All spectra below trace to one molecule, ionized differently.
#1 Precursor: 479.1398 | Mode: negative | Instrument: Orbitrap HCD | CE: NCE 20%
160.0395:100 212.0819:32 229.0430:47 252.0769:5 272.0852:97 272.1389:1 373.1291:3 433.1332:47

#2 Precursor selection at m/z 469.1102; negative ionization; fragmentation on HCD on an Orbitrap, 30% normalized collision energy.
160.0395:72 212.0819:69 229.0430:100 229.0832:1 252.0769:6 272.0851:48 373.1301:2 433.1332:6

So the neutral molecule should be 434.1416 from 479.1398 as [M+HCOO]-; 434.1408 from 469.1102 as [M+Cl]-.
Give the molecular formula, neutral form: C23H22N4O3S
For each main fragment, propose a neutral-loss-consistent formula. from the [M+HCOO]- precursor, 433.1332 C23H21N4O3S-; 272.0852 C14H14N3OS-; 229.0430 C12H9N2OS-
SMILES: O=C(CNC(=O)c1ccccc1)NCCSc1ccc(C(=O)Nc2ccccc2)cn1
Assigned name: N-PHENYL-6-({2-[2-(PHENYLFORMAMIDO)ACETAMIDO]ETHYL}SULFANYL)PYRIDINE-3-CARBOXAMIDE
